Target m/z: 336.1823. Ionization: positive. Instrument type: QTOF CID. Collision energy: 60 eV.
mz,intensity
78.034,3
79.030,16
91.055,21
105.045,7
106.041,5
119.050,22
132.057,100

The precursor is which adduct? [M+H]+. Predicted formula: C19H21N5O. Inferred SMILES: Cc1ccc(C(=O)N2CCN(Cc3cnc4cnccn34)CC2)cc1.
